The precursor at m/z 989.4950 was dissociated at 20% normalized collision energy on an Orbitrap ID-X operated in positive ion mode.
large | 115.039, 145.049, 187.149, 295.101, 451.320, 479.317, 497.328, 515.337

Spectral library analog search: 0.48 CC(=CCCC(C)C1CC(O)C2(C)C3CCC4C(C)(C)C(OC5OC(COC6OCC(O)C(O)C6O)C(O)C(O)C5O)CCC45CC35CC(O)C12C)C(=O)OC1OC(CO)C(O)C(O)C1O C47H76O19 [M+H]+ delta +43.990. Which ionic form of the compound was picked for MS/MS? [M+H]+. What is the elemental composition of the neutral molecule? C48H76O21. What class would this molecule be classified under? Lipids and lipid-like molecules > Prenol lipids. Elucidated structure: COC(=O)C1(C)CCC2(C(=O)OC3OC(CO)C(O)C(O)C3O)CCC3(C)C(=CCC4C5(C)CC(O)C(OC6OCC(OC7OC(CO)C(O)C(O)C7O)C(O)C6O)C(C)(CO)C5CCC43C)C2C1. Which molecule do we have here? Esculentoside H. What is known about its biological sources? Phytolacca americana, Phytolacca acinosa, Phytolacca octandra, Phytolacca icosandra.
